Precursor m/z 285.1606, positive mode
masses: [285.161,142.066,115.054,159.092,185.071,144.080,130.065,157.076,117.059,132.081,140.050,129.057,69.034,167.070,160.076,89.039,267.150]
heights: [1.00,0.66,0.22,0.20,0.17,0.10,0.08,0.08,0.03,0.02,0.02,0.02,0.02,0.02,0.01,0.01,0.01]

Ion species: [M+H]+. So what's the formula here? C17H20N2O2. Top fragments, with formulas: 185.071 C11H9N2O+, 159.092 C10H11N2+, 144.080 C10H10N+, 142.066 C10H8N+, 130.065 C9H8N+. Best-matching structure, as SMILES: CCC1OCCC1C(=O)NCc1cnc2ccccc2c1. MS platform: Bruker timsTOF Pro 2. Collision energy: 20/40/60 eV combined.
